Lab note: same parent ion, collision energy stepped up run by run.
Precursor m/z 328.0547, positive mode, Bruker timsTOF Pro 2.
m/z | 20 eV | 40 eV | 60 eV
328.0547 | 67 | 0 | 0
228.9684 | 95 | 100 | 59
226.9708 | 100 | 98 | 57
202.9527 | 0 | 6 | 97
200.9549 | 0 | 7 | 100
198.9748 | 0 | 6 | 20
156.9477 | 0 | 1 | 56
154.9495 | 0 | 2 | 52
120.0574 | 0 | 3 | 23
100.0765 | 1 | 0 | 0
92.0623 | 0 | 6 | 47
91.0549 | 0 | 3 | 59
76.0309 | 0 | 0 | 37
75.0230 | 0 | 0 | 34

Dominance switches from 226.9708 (C9H8BrO2+) to 200.9549 (C7H6BrO2+) across the collision energy range.
- Which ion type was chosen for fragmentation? [M+H]+
- Write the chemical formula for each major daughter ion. 226.9708 C9H8BrO2+, 200.9549 C7H6BrO2+, 198.9748 C8H8BrO+, 154.9495 C6H4Br+, 120.0574 C8H8O+, 92.0623 C7H8+, 91.0549 C7H7+
- Give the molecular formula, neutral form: C14H18BrNO3
- Can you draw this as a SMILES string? OC1CCN(Cc2cc3c(cc2Br)OCCO3)CC1
